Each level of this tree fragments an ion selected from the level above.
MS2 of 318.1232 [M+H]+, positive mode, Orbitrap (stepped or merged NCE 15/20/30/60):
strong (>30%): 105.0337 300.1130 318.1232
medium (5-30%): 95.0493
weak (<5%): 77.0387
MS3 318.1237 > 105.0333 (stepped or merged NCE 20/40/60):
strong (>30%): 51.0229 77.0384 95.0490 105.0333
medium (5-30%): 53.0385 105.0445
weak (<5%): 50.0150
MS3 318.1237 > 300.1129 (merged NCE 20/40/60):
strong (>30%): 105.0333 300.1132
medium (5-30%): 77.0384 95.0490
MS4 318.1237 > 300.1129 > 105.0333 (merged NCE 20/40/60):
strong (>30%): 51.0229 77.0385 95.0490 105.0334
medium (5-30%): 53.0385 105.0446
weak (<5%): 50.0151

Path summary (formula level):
C19H16N3O2+ -(C12H11N3O)-> C7H5O+
C19H16N3O2+ -(H2O)-> C19H14N3O+ -(C12H9N3)-> C7H5O+
Question: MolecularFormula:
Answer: C19H15N3O2
Question: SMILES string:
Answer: O=C(Nc1cccc(NC(=O)c2ccccc2)n1)c1ccccc1
